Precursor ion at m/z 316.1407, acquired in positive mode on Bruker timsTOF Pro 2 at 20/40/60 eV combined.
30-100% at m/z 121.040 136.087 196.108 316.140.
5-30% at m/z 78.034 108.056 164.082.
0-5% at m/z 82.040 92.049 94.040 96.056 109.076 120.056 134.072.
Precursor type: [M+H]+
What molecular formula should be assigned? C15H17N5O3
Identify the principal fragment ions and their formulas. 196.108 C9H14N3O2+; 164.082 C8H10N3O+; 136.087 C7H10N3+; 121.040 C6H5N2O+; 78.034 C5H4N+
What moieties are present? ester, amide, methoxy, pyridine
Canonical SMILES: COC(=O)C1CCc2nnc(C(=O)Nc3ccccn3)n2CC1
